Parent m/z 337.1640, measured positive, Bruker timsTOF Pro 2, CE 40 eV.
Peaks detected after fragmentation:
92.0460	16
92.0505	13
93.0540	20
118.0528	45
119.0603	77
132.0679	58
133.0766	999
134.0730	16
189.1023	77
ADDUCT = [M+Na]+
NEUTRAL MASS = 314.1743
CANDIDATE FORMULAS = C10H22N10S (-0.6 ppm), C17H22N4O2 (+1.6 ppm), C15H21F3N4 (+9.4 ppm); 28 CHNOPSFCl formulas within 10 ppm
FORMULA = C17H22N4O2
FRAGMENTS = 189.1023 C11H13N2O+; 133.0766 C8H9N2+; 132.0679 C8H8N2+; 119.0603 C7H7N2+; 118.0528 C7H6N2+
SMILES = O=C1Nc2ccccc2N(Cc2noc(CCCC)n2)CC1C
NAME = 5-[(5-butyl-1,2,4-oxadiazol-3-yl)methyl]-3-methyl-2,3,4,5-tetrahydro-1H-1,5-benzodiazepin-2-one
